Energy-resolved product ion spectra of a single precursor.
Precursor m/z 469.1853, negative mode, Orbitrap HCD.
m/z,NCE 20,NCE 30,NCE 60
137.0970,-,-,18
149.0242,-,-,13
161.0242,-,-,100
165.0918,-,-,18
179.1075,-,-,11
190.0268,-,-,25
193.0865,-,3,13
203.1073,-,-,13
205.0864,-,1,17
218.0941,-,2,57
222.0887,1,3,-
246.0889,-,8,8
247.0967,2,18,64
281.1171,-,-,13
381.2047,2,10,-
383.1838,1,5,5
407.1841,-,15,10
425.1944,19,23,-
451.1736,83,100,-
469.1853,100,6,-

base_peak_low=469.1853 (C26H29O8-); base_peak_high=161.0242 (C9H5O3-)
Q: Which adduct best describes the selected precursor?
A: [M-H]-
Q: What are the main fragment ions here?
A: 451.1736 C26H27O7-; 425.1944 C25H29O6-; 407.1841 C25H27O5-; 381.2047 C24H29O4-; 247.0967 C14H15O4-; 218.0941 C13H14O3-; 205.0864 C12H13O3-; 203.1073 C13H15O2-
Q: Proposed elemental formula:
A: C26H30O8
Q: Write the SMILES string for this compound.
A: CCCCCc1cc2cc(O)cc(Oc3c(O)cc(O)c(C(=O)O)c3CCCCC)c2c(=O)o1
